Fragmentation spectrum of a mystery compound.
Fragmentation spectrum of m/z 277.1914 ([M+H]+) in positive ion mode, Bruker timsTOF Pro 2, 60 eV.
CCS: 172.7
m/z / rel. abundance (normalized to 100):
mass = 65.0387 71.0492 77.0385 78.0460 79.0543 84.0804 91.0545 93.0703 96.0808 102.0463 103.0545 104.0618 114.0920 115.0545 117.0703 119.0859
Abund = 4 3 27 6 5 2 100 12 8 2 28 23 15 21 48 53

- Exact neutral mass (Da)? 276.1838
- Label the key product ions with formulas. 119.0859 C9H11+, 117.0703 C9H9+, 115.0545 C9H7+, 114.0920 C6H12NO+, 104.0618 C8H8+, 103.0545 C8H7+, 91.0545 C7H7+, 77.0385 C6H5+
- What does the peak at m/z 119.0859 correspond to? C9H11+
- Based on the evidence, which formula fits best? C16H24N2O2
- Please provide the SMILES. Cc1ccccc1C(C)NC(=O)CN1CCC(O)CC1
